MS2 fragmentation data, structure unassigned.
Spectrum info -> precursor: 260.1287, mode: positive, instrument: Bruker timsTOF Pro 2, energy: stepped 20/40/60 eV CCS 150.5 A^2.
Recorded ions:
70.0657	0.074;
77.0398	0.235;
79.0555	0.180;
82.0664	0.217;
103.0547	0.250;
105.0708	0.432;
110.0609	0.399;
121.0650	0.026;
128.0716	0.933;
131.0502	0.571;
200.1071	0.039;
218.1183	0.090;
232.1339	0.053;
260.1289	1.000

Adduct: [M+H-CH3OH]+
Formula: C16H21NO4
Smiles: COCc1cccc(CC(=O)N2CCCC2CC(=O)O)c1
Name: 2-(1-{2-[3-(methoxymethyl)phenyl]acetyl}pyrrolidin-2-yl)acetic acid
